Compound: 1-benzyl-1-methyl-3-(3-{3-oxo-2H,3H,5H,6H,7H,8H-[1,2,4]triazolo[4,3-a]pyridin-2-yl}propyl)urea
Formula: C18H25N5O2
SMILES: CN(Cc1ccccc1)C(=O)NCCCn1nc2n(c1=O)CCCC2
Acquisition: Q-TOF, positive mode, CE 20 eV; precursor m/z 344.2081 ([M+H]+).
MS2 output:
91.0544	10	C7H7+
122.0970	65	C8H12N+
180.1133	4	C9H14N3O+
223.1195	100	C10H15N4O2+
344.2084	9	C18H26N5O2+
CCS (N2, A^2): 185.3
